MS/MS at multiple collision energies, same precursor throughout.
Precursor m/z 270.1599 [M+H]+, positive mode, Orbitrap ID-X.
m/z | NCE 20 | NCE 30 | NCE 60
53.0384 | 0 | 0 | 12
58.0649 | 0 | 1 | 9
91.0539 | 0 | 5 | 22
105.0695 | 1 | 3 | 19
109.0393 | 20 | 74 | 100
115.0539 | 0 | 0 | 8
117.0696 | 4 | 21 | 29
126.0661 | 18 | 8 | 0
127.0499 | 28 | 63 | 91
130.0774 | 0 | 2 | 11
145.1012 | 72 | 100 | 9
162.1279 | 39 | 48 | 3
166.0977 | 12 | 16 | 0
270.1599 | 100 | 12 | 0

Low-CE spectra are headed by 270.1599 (C16H20N3O+); high-CE spectra are headed by 109.0393 (C5H5N2O+).
MolecularFormula: C16H19N3O
Translate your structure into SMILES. CCC1Cc2ccccc2CN1C(=O)c1cc(C)[nH]n1
